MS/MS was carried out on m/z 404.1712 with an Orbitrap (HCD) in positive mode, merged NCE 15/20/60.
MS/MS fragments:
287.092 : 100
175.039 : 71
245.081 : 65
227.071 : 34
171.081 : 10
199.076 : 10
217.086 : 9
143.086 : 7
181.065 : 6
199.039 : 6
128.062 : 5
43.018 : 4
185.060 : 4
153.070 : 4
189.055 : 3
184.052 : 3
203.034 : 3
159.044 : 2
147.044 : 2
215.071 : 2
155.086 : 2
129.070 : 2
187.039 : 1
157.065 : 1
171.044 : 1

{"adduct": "[M+NH4]+", "neutral_mass": "386.1366", "precursor_ion": "C21H26NO7+", "fragments": "287.092 C16H15O5+; 245.081 C14H13O4+; 175.039 C10H7O3+", "formula": "C21H22O7", "rdbe": "11", "class": "Pyranocoumarins", "groups": "ester, benzene ring", "name": "Pteryxin", "smiles": "CC=C(C)C(=O)OC1c2c(ccc3ccc(=O)oc23)OC(C)(C)C1OC(C)=O"}
